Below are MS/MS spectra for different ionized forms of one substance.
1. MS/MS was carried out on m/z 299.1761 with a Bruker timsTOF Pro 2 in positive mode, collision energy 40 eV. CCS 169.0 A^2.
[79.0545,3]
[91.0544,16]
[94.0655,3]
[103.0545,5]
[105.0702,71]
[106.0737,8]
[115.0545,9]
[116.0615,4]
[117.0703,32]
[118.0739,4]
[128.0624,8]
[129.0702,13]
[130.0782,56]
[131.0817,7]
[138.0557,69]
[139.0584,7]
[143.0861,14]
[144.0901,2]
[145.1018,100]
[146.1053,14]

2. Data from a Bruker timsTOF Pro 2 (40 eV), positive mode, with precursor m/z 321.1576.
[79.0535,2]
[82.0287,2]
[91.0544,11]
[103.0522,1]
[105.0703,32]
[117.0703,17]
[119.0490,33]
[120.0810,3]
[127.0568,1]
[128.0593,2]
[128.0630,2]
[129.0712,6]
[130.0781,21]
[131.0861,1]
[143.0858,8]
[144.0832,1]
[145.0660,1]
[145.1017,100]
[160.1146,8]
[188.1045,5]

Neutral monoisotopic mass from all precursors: 298.1688 from 299.1761 as [M+H]+; 298.1684 from 321.1576 as [M+Na]+.
formula: C18H22N2O2
fragments: from the [M+H]+ precursor, 145.1018 C11H13+; 138.0557 C7H8NO2+; 130.0782 C10H10+; 117.0703 C9H9+; 105.0702 C8H9+
smiles: C(=O)(c1cc(C(C)C)on1)N1CCCC1c1cccc(C)c1
